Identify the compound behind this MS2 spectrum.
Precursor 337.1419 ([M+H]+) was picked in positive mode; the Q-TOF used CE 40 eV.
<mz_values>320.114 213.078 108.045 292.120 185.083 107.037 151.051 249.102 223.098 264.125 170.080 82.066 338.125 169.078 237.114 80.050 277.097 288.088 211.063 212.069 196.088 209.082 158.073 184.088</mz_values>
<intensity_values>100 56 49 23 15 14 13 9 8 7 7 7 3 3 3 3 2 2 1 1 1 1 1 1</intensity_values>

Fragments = 320.114 C17H14N5O2+; 213.078 C11H9N4O+; 108.045 C6H6NO+
Neutral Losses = H3N (ammonia) to 320.114
Formula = C17H16N6O2
Groups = amide, aniline nitrogen, benzene ring, pyrimidine
Smiles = Cn1cc(C(N)=O)cc1C(=O)Nc1ccc(Nc2ncccn2)cc1
